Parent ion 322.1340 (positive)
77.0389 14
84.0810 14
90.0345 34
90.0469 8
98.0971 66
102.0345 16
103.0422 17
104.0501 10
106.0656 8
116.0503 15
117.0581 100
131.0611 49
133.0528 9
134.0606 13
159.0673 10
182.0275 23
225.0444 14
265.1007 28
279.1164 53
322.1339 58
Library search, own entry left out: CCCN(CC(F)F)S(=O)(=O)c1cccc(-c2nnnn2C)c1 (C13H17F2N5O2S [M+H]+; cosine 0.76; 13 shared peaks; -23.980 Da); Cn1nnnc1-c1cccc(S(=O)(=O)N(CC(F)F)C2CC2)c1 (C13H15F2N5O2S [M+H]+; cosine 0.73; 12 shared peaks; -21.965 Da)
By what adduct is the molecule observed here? [M+H]+
Neutral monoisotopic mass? 321.1259
Identify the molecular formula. C14H19N5O2S
Detected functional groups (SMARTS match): sulfonamide; benzene ring
Compound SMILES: C=C(C)CN(CC)S(=O)(=O)c1cccc(-c2nnnn2C)c1
Which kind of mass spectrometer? Bruker timsTOF Pro 2
CE: stepped 20/40/60 eV
CCS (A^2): 176.3
